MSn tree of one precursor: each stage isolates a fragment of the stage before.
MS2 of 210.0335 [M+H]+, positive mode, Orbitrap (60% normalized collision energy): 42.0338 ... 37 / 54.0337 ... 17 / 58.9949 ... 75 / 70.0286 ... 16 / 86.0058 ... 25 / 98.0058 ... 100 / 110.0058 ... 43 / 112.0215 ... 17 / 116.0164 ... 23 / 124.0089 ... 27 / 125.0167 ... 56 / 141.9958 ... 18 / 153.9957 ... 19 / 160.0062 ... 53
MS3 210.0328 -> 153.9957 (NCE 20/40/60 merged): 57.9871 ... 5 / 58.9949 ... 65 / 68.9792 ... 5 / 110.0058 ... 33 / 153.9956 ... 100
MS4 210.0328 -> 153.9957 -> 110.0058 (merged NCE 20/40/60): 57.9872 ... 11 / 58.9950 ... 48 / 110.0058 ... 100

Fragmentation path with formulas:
C8H8N3O2S+ -(C2H4N2)-> C6H4NO2S+ -(CO2)-> C5H4NS+
- Deduce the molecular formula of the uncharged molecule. C8H7N3O2S
- Give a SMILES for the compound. Cn1cc(-c2ncc(C(=O)O)s2)cn1
